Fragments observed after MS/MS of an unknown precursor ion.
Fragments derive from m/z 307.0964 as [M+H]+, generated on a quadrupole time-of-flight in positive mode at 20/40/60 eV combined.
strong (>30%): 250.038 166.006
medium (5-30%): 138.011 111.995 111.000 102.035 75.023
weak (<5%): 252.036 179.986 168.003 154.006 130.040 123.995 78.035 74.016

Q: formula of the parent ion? C14H16ClN4O2+. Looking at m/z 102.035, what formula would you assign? C7H4N+. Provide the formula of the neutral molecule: C14H15ClN4O2. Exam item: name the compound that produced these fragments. 2-chloro-N-cyclopropyl-4-{[(3-methyl-1,2,4-oxadiazol-5-yl)methyl]amino}benzamide. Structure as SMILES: Cc1noc(CNc2ccc(C(=O)NC3CC3)c(Cl)c2)n1.
